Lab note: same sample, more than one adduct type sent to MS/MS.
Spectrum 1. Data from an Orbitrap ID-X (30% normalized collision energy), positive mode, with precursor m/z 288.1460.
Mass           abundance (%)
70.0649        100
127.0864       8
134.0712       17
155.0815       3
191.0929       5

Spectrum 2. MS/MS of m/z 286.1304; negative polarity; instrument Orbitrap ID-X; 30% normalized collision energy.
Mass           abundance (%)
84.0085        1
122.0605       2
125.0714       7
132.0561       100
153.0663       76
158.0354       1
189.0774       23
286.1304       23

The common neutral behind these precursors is 287.1387 from 288.1460 as [M+H]+; 287.1377 from 286.1304 as [M-H]-.
Molecular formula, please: C14H17N5O2. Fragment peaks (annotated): from the [M-H]- precursor, 189.0774 C9H9N4O-, 153.0663 C7H9N2O2-, 132.0561 C7H6N3-, 125.0714 C6H9N2O-. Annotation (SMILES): O=C(CNC(=O)C1CCCN1)Nc1ccc2cn[nH]c2c1.
